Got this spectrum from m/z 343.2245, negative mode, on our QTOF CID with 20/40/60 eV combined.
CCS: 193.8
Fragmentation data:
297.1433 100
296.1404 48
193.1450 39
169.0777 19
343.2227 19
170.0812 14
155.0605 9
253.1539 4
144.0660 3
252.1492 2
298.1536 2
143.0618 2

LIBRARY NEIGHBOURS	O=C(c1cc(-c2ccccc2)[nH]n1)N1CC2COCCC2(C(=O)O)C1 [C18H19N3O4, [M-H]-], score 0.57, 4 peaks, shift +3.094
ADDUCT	[M-H]-
FORMULA	C18H28N6O
GROUPS	amide; piperidine; pyrazole
NAME	1-{2-[5-(propan-2-yl)-1H-1,2,4-triazol-3-yl]piperidin-1-yl}-2-(1,3,5-trimethyl-1H-pyrazol-4-yl)ethan-1-one
SMILES	Cc1nn(C)c(C)c1CC(=O)N1CCCCC1c1n[nH]c(C(C)C)n1
